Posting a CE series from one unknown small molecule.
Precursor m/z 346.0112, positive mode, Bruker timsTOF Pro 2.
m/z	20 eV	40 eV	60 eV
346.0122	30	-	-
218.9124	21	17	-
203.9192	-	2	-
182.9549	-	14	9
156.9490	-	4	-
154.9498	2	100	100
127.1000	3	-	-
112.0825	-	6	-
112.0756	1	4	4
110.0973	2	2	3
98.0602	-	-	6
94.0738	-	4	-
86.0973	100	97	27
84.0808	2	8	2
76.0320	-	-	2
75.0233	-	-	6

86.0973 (C5H12N+) rules the low-energy spectrum, and 154.9498 (C6H4Br+) rules the high-energy one.
ADDUCT: [M+H]+
FRAGMENTS: 218.9124 C6H4BrO2S+, 154.9498 C6H4Br+, 86.0973 C5H12N+
FORMULA: C13H16BrNO3S
SMILES: C(=O)(CS(=O)(=O)c1ccc(Br)cc1)N(CC)C1CC1
